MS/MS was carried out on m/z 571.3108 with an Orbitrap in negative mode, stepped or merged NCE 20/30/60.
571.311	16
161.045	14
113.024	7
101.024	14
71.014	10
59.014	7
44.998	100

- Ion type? [M+HCOO]-
- Which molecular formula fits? C28H46O9
- Assign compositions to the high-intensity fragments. 161.045 C6H9O5-, 113.024 C5H5O3-, 101.024 C4H5O3-, 71.014 C3H3O2-, 44.998 CHO2-
- What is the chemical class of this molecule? Terpene glycosides
- Substructures: ester; alcohol; glycoside
- SMILES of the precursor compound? CC(=O)OC(COC1OC(CO)C(O)C(O)C1O)C1(C)C=C2CCC3C(C)(C)C(O)CCC3(C)C2CC1
